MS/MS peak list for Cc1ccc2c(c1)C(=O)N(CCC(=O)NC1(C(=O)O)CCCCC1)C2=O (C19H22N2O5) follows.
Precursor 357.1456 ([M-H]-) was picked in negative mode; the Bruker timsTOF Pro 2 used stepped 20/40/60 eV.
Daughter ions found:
strong (>30%): 160.040 196.098 357.144
medium (5-30%): 142.089
weak (<5%): 152.108
CCS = 188.1
